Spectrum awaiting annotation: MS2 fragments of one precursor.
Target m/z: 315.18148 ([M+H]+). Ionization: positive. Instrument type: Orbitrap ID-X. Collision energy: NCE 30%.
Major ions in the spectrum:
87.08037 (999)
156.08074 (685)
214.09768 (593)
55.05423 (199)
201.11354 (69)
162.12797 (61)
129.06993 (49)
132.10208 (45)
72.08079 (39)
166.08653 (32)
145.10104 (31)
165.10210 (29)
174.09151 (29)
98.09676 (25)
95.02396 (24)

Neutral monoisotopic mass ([M+H]+): 315.18148 - 1.0073 = 314.1742 Da
Mass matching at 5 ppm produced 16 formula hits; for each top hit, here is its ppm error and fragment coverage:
C17H22N4O2 -0.2 ppm, 100%
C8H24FN8O2P -0.6 ppm, 99%
C9H26N6O4S +1.8 ppm, 91%
C10H19FN10O +4.7 ppm, 97%
Coverage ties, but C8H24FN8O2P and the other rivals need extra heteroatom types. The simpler C17H22N4O2 is right (-0.2 ppm; RDBE 9).
What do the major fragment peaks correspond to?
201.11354 C11H13N4+, loss of C6H10O2
132.10208 C6H14NO2+, loss of C11H9N3
87.08037 C5H11O+, loss of C12H12N4O
72.08079 C4H10N+, loss of C13H13N3O2
55.05423 C4H7+, loss of C13H16N4O2
Match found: C17H22N4O2 / COCC(C)(C)C(=O)N1CCc2c(nnn2-c2ccccc2)C1
